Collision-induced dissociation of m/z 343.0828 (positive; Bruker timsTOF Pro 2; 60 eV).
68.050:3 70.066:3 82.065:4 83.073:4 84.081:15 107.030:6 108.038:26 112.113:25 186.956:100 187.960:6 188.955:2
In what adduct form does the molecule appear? [M+H]+
Which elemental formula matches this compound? C15H20BrFN2O
Peak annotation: 186.956 C7H5BrF+; 112.113 C7H14N+; 108.038 C7H5F+; 107.030 C7H4F+; 84.081 C5H10N+; 83.073 C5H9N+; 82.065 C5H8N+; 70.066 C4H8N+
Notable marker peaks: 84.081 = tetrahydropyridinium (piperidine type)
Structure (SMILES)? CC(N)C1CCCN(C(=O)Cc2ccc(F)c(Br)c2)C1
What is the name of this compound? 1-[3-(1-aminoethyl)piperidin-1-yl]-2-(3-bromo-4-fluorophenyl)ethan-1-one
